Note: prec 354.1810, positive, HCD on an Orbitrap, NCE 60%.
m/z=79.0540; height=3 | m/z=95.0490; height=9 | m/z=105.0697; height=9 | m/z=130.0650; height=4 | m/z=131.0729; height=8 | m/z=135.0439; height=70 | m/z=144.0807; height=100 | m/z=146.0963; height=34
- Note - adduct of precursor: [M+H]+
- Possible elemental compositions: C20H23N3O3 (-0.6 ppm), C14H24N7O2P (+2.3 ppm), C15H32ClN3S2 (+3.1 ppm), C13H20FN9O2 (+3.8 ppm); 21 CHNOPSFCl formulas within 5 ppm
- what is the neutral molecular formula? C20H23N3O3
- Calculated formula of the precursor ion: C20H24N3O3+
- Substructure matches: amide; methoxy; tertiary amine; benzene ring
- Which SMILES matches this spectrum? COc1ccccc1C(=O)NCC(=O)NC1CN(C)Cc2ccccc21
